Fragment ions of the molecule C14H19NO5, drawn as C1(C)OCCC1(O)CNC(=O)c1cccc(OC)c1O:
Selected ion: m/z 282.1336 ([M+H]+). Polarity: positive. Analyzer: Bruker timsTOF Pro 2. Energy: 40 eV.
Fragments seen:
MZ = 77.039 93.034 97.065 108.021 123.044 136.016 151.039
Rel. Int. = 6 4 20 7 3 9 100
